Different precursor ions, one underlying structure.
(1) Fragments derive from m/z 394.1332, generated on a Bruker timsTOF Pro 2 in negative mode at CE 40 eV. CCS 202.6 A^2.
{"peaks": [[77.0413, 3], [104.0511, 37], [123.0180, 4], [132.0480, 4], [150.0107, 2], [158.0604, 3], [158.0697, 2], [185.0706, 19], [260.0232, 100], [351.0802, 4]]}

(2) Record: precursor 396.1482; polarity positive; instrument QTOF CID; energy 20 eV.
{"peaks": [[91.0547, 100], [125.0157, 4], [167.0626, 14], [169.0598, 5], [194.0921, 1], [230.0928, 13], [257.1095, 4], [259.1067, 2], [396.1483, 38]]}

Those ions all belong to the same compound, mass 395.1405 from 394.1332 as [M-H]-, 395.1409 from 396.1482 as [M+H]+.
Elemental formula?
C22H22ClN3O2
Major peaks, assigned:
from the [M+H]+ precursor, 230.0928 C12H12N3O2+, 167.0626 C10H12Cl+, 125.0157 C7H6Cl+, 91.0547 C7H7+
Please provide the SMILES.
CC(C)C(NC(=O)c1ccc(=O)n(Cc2ccccc2)n1)c1ccc(Cl)cc1
